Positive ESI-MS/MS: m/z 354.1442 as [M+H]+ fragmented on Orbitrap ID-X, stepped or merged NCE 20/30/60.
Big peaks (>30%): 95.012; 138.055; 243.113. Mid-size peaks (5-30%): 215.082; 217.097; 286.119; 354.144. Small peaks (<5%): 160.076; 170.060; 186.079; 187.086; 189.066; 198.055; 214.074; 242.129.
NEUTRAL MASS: 353.1376
FRAGMENTS: 243.113 C14H15N2O2+; 138.055 C7H8NO2+; 95.012 C5H3O2+
FORMULA: C19H19N3O4
SMILES: CCOc1ccc(-c2ccc(=O)n(CCNC(=O)c3ccco3)n2)cc1
